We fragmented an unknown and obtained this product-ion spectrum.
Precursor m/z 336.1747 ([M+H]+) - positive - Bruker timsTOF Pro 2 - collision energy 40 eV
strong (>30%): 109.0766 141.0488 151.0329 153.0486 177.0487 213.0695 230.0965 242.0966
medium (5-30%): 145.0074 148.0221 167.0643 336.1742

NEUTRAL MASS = 335.1667
PRECURSOR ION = C17H26N3O2S+
FRAGMENTS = 242.0966 C10H16N3O2S+, 177.0487 C9H9N2S+, 151.0329 C7H7N2S+, 141.0488 C6H9N2S+, 109.0766 C6H9N2+
FORMULA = C17H25N3O2S
RDBE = 7
GROUPS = sulfonamide; pyrazole
SMILES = Cn1cc(S(=O)(=O)N2CC3C4CCC(C4)C32)c(C2CCCC2)n1
